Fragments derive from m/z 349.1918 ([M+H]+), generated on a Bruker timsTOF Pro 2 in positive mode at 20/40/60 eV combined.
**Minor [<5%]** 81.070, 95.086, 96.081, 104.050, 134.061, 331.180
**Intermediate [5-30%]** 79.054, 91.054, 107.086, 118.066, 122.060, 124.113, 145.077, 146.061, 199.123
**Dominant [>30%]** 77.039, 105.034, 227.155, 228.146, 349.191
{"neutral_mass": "348.1838", "precursor_ion": "C22H25N2O2+", "fragments": "227.155 C15H19N2+; 145.077 C9H9N2+; 124.113 C8H14N+; 107.086 C8H11+; 105.034 C7H5O+; 91.054 C7H7+; 79.054 C6H7+; 77.039 C6H5+", "diagnostic_ions": "105.034 = benzoyl; 77.039 = phenyl", "formula": "C22H24N2O2", "rdbe": "12", "groups": "amide, benzene ring, pyrrolidine", "smiles": "O=C(NCC1CC2(CCC2)CN1C(=O)c1ccccc1)c1ccccc1"}
